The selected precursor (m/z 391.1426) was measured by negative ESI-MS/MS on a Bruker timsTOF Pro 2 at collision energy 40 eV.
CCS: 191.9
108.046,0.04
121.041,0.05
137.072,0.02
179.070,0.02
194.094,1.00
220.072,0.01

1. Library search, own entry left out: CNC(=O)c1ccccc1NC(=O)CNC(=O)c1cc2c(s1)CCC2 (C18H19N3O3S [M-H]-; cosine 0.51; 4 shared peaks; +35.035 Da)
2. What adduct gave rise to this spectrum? [M+HCOO]-
3. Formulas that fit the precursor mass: C17H19FN4O3 (+0.8 ppm), C12H25F2N2O5P (-7.3 ppm), C10H24FN4O6P (+7.6 ppm), C11H28Cl2N6S (-8.4 ppm), C15H29Cl2FO3 (-9.8 ppm); 72 CHNOPSFCl formulas within 10 ppm
4. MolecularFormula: C17H19FN4O3
5. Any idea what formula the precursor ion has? C18H20FN4O5-
6. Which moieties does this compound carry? amide, methoxy, urea, benzene ring, pyridine, aryl fluoride
7. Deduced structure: COc1ccc(CNC(=O)CNC(=O)NCc2ccc(F)cc2)cn1
